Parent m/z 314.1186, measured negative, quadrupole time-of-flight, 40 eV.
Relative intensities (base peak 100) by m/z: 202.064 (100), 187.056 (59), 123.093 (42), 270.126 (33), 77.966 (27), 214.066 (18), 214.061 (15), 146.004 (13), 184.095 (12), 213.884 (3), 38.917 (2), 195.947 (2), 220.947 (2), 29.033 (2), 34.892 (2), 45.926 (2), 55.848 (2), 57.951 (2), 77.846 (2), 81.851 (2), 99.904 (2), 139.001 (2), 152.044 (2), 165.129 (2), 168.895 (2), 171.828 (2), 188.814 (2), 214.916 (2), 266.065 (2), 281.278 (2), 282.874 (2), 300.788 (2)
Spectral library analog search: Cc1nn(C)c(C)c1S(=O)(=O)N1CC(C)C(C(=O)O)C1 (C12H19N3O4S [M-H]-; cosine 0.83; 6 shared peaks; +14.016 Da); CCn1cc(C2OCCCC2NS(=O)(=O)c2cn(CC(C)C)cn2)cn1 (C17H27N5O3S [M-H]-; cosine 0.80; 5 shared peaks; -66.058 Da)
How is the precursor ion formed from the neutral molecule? [M-H]-
Neutral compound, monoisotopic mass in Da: 315.1253
Which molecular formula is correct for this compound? C13H21N3O4S
Peak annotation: 270.126 C12H20N3O2S-, 214.066 C8H12N3O2S-, 202.064 C7H12N3O2S-, 187.056 C7H11N2O2S-, 146.004 C3H4N3O2S-, 123.093 C7H11N2-, 77.966 NO2S-
Proposed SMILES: CC(C)Cn1cnc(S(=O)(=O)N2CCC(C(=O)O)CC2)c1
